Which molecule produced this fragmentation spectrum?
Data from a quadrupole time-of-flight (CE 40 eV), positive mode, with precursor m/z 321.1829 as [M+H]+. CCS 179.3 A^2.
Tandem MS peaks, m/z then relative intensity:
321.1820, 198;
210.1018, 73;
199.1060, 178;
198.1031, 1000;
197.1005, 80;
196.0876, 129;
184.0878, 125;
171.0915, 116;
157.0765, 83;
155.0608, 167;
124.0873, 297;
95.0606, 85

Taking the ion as [M+H]+, the neutral mass is 321.1829 - 1.0073 = 320.1756 Da.
Neutral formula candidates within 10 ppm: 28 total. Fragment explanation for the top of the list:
C15H21FN6O -1.4 ppm, 80%
C18H20N6 +2.1 ppm, 89%
C10H24N8O2S +4.2 ppm, 86%
C15H24N6S -8.4 ppm, 80%
C11H25N6O3P +9.5 ppm, 76%
Formula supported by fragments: C18H20N6, +2.1 ppm, RDBE 12.
Working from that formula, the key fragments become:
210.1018 C13H12N3+, loss of C5H9N3
198.1031 C12H12N3+, loss of C6H9N3
196.0876 C12H10N3+, loss of C6H11N3
184.0878 C11H10N3+, loss of C7H11N3
157.0765 C10H9N2+, loss of C8H12N4
155.0608 C10H7N2+, loss of C8H14N4
124.0873 C6H10N3+, loss of C12H11N3
95.0606 C5H7N2+, loss of C13H14N4
Substructures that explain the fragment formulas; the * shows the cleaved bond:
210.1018 *CCN(C*)c1ccnc(-c2ccccc2)n1
157.0765 *c1ccnc(-c2ccccc2)n1
155.0608 *c1ccnc(-c2ccccc2)n1
Output: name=2-phenyl-4-[3-(propan-2-yl)-5H,6H,7H,8H-[1,2,4]triazolo[4,3-a]pyrazin-7-yl]pyrimidine; formula=C18H20N6; smiles=CC(C)c1nnc2n1CCN(c1ccnc(-c3ccccc3)n1)C2
